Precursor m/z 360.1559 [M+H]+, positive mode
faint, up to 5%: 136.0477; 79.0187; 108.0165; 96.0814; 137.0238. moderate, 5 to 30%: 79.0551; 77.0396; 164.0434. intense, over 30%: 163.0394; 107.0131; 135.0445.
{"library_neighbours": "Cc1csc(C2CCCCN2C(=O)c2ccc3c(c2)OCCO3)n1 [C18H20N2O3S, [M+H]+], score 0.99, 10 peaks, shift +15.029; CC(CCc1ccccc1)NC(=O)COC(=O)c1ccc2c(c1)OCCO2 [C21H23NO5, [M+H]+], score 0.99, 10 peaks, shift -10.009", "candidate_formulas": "C13H24F3N3O3S (-1.2 ppm), C18H21N3O5 (+1.4 ppm), C10H25N5O7S (+3.2 ppm); 71 CHNOPSFCl formulas within 10 ppm", "formula": "C18H21N3O5", "diagnostic_ions": "77.0396 = phenyl", "name": "1-(2,3-dihydro-1,4-benzodioxine-6-carbonyl)-3-[(3-methyl-1,2,4-oxadiazol-5-yl)methyl]piperidin-3-ol", "smiles": "Cc1noc(CC2(O)CCCN(C(=O)c3ccc4c(c3)OCCO4)C2)n1", "instrument": "Bruker timsTOF Pro 2", "collision_energy": "60 eV", "ccs": "184.4"}
